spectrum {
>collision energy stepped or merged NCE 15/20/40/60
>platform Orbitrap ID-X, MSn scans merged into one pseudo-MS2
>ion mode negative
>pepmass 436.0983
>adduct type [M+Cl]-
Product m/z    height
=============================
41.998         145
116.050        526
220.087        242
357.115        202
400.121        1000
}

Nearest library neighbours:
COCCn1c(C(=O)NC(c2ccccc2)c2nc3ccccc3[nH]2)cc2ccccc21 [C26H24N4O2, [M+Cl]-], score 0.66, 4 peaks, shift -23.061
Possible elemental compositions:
C22H16FN5O2 (+0.2 ppm), C15H26Cl2FN3O4 (+1.1 ppm), C17H19N7O3S (+4.7 ppm); 72 CHNOPSFCl formulas within 5 ppm
Q: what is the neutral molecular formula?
C22H16FN5O2
Which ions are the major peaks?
400.121 C22H15FN5O2-, 357.115 C21H14FN4O-, 220.087 C14H10N3-
Precursor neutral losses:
ClH (hydrogen chloride) to 400.121
Peaks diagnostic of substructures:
41.998 = cyanate
Identify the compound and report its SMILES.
c1(C(=O)Nc2ccc(F)c(C(N)=O)c2)cn(-c2ccccc2)nc1-c1ccncc1
